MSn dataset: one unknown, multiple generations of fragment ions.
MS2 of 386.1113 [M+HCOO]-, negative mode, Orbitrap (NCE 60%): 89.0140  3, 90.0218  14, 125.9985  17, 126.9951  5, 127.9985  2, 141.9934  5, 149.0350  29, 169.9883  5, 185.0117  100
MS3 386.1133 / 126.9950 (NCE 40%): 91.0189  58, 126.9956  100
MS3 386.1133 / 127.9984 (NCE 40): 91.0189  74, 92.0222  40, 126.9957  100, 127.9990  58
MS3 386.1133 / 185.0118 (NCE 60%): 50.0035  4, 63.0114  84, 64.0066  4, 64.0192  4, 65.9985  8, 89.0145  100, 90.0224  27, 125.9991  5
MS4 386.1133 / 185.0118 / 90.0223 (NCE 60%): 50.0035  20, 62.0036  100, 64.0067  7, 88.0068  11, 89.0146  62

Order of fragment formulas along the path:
C16H21ClN3O6-, minus C9H15NO4 gives C7H6ClN2O2-, minus C2H4ClO2 gives C5H2N2-
Identify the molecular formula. C15H20ClN3O4
Best-matching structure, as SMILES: COC(=O)c1ncc(NC(=O)NCC2CCCC(C)O2)cc1Cl
